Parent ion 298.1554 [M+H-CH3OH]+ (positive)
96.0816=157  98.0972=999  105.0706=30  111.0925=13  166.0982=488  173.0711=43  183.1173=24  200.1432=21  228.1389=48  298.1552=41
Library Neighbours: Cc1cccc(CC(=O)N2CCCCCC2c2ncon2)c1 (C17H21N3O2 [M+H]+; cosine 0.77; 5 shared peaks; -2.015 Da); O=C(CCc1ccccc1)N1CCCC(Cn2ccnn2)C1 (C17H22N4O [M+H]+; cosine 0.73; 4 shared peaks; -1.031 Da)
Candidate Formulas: C18H23N3O3 (+1.2 ppm), C11H29ClN5O2P (-1.2 ppm), C13H29FNO5P (-7.3 ppm); 36 CHNOPSFCl formulas within 10 ppm
Formula: C18H23N3O3
Fragments: 166.0982 C8H12N3O+; 98.0972 C6H12N+; 96.0816 C6H10N+
Rdbe: 9
Smiles: COCc1cccc(CC(=O)N2CCCCCC2c2ncon2)c1
Instrument: Bruker timsTOF Pro 2
Collision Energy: 20 eV
Ccs: 166.3
